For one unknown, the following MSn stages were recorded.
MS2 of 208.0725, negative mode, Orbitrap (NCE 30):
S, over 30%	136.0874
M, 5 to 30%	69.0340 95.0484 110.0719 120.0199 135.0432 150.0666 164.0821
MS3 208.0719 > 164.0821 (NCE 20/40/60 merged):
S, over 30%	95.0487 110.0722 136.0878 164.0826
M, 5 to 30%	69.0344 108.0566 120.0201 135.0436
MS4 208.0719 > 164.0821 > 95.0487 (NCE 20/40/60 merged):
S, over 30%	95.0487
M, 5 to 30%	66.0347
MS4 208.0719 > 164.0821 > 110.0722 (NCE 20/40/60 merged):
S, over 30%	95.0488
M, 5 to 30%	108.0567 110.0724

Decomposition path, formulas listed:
C9H10N3O3- -(CO2)-> C8H10N3O- -(C4H5O)-> C4H5N3-
C9H10N3O3- -(CO2)-> C8H10N3O- -(C3H2O)-> C5H8N3-
adduct: [M-H]-
formula: C9H11N3O3
smiles: Cc1cc2n(n1)CCC(=O)N2CC(=O)O
